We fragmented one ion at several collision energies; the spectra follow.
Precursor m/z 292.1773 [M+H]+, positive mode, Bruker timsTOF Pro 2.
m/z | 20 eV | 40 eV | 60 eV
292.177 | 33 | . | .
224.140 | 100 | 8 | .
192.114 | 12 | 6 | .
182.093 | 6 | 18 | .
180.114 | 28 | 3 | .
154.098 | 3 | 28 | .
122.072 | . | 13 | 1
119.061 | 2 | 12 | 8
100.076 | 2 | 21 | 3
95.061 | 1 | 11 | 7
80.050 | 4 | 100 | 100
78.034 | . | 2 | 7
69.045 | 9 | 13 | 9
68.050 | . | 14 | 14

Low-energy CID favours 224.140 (C11H18N3O2+), whereas high-energy CID favours 80.050 (C5H6N+).
1. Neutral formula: C14H21N5O2
2. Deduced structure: COC1CC(c2ncc[nH]2)N(Cc2nc(C(C)C)no2)C1
